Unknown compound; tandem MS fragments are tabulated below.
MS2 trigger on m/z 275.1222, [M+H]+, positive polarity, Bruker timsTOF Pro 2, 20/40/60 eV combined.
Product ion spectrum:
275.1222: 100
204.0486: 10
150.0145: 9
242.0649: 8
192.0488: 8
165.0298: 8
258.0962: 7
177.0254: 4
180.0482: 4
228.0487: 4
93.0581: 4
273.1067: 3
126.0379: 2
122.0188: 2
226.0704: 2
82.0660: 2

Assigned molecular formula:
C15H18N2OS
Annotation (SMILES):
COc1ccccc1-c1csc(C2CCNCC2)n1
